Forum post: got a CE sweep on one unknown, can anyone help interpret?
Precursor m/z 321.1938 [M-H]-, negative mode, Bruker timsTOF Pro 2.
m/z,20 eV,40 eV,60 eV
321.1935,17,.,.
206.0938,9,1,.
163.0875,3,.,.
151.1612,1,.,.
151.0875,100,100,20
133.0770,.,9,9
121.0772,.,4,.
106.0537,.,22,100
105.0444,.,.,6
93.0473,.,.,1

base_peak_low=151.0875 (C8H11N2O-); base_peak_high=106.0537 (C6H6N2-)
{"fragments": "151.0875 C8H11N2O-; 106.0537 C6H6N2-", "formula": "C16H26N4O3", "smiles": "CC(O)C1CCCN1C(=O)NCC1CCCOC1c1cn[nH]c1", "name": "(2R)-2-(1-hydroxyethyl)-N-{[(2RS,3SR)-2-(1H-pyrazol-4-yl)oxan-3-yl]methyl}pyrrolidine-1-carboxamide"}
